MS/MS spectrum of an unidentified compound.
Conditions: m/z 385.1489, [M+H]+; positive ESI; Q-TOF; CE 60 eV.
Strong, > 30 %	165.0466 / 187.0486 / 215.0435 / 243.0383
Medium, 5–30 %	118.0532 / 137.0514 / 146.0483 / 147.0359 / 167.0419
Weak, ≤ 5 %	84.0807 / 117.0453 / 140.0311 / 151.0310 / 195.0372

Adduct [M+H]+ -> M = 385.1489 - 1.0073 = 384.1416 Da
Elemental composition C17H19F3N4O3 (+1.8 ppm, RDBE 9), picked from 120 formulas within 10 ppm.
Explaining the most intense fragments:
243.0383 C10H6F3N2O2+, loss of C7H14N2O
215.0435 C9H6F3N2O+, loss of C8H14N2O2
187.0486 C8H6F3N2+, loss of C9H14N2O3
167.0419 C8H5F2N2+, loss of C9H15FN2O3
84.0807 C5H10N+, loss of C12H10F3N3O3
Assign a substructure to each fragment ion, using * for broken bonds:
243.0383 *C(=O)c1ccc2c(c1)[nH]c(=O)n2CC(F)(F)F
215.0435 *c1ccc2c(c1)[nH]c(=O)n2CC(F)(F)F
84.0807 *N1CCC(*)(C)C1
Note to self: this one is c1cc2c(cc1C(=O)N1CCC(C)(C(=O)NC)C1)[nH]c(=O)n2CC(F)(F)F, C17H19F3N4O3.
